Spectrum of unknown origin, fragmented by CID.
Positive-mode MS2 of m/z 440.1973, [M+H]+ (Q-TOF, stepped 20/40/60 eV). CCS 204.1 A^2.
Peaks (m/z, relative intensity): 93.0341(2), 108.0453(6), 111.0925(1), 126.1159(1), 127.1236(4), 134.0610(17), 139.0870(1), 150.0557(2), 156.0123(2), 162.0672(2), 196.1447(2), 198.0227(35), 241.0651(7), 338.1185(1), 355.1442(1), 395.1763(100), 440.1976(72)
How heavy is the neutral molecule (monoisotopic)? 439.1889. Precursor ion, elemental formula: C19H30N5O5S+. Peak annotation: 395.1763 C18H27N4O4S+, 198.0227 C8H8NO3S+, 134.0610 C8H8NO+, 127.1236 C7H15N2+, 108.0453 C6H6NO+. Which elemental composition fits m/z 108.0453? C6H6NO+. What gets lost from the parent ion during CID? CH3NO (formamide (or NH3 + CO)) to 395.1763. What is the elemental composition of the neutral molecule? C19H29N5O5S. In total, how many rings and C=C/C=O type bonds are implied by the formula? 8. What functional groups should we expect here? amide, tertiary amine, sulfonamide, benzene ring, piperazine. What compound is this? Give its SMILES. CC(=O)Nc1ccc(S(=O)(=O)N(C)CC(=O)N2CCN(C(C)(C)C(N)=O)CC2)cc1.
